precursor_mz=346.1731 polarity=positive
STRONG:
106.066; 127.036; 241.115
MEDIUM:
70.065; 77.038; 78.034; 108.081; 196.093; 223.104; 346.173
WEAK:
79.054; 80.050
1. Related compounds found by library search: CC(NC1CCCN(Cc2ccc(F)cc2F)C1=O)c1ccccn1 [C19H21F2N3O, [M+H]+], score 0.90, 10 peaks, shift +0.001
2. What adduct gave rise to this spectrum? [M+H]+
3. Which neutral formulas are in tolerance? C14H27N5OS2 (+0.4 ppm), C21H25ClFN (-0.4 ppm), C19H21F2N3O (+1.6 ppm), C12H18F3N9 (+6.1 ppm); 45 CHNOPSFCl formulas within 10 ppm
4. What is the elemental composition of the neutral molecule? C19H21F2N3O
5. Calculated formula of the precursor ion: C19H22F2N3O+
6. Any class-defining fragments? 77.038 = phenyl
7. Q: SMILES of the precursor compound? CC(NC1CCCN(Cc2ccc(F)cc2F)C1=O)c1cccnc1
8. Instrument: Bruker timsTOF Pro 2
9. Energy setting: 20/40/60 eV combined
10. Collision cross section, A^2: 174.4
